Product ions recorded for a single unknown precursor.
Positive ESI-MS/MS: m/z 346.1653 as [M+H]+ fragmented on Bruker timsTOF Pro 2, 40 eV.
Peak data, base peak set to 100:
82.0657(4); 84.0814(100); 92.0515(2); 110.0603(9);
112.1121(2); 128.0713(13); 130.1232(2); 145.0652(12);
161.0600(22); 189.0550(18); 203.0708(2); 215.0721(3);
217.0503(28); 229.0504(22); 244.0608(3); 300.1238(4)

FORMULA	C19H23NO5
SMILES	CCOC1CCCN(C(=O)Cc2cc(=O)oc3cc(OC)ccc23)C1
